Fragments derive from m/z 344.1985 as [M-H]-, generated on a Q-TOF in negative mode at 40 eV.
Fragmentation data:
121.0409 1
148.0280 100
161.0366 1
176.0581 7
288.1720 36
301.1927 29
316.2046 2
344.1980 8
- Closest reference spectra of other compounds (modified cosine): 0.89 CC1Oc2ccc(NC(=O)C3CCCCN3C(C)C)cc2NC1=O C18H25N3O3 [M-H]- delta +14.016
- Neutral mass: 345.2052
- Which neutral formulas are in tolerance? C11H29ClFN7O2 (+0.7 ppm), C14H30F3N3OS (-1.1 ppm), C19H27N3O3 (+1.5 ppm); 27 CHNOPSFCl formulas within 10 ppm
- Assigned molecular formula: C19H27N3O3
- For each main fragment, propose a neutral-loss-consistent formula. 301.1927 C18H25N2O2-; 288.1720 C16H22N3O2-; 176.0581 C9H8N2O2-; 148.0280 C7H4N2O2-
- Structure, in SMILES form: CC1Oc2ccc(NC(=O)C(C(C)C)N3CCCCC3)cc2NC1=O
